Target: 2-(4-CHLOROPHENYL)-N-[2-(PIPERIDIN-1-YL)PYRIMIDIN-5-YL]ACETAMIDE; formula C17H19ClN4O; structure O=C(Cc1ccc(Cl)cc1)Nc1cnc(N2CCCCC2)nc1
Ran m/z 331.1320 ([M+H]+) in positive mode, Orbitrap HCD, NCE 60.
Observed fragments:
ion 96.0555: 15 | ion 111.0665: 21 |
ion 123.0664: 100 | ion 125.0152: 17 |
ion 275.0698: 68 | ion 301.0854: 26 |
ion 329.1165: 32 | ion 331.1322: 21
